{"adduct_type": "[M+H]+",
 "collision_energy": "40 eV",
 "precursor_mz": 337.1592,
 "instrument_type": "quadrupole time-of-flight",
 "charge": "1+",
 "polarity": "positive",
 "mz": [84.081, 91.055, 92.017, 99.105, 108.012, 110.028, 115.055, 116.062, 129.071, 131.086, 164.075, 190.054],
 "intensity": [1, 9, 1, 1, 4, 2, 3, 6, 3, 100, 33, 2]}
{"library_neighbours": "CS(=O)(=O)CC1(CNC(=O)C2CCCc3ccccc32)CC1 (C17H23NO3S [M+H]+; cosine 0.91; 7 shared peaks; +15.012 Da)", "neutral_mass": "336.1508", "formula": "C17H24N2O3S", "fragments": "164.075 C6H14NO2S+, 131.086 C10H11+, 116.062 C9H8+, 108.012 C2H6NO2S+, 91.055 C7H7+", "diagnostic_ions": "91.055 = benzyl/tropylium", "smiles": "c12ccc(CNC(=O)N3CCS(=O)(=O)C(C)C3C)cc1CCC2"}
